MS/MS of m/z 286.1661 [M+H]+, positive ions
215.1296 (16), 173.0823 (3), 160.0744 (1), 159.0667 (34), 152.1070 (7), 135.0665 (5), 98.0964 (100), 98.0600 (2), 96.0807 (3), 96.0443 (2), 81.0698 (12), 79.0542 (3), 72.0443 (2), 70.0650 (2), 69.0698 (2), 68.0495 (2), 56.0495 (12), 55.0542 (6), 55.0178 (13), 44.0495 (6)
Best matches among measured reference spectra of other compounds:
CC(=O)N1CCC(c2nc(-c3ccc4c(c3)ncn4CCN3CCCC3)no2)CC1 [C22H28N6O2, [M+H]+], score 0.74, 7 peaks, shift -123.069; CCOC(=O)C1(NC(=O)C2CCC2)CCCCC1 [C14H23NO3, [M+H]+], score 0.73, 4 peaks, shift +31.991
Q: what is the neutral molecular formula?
C15H19N5O
Formula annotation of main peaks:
215.1296 C12H15N4+, 159.0667 C8H7N4+, 98.0964 C6H12N+, 56.0495 C3H6N+, 55.0178 C3H3O+
SMILES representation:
C=CC(=O)N1CC(Nc2ncnc3[nH]ccc23)CCC1C
Instrument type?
Orbitrap ID-X
CE:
NCE 60
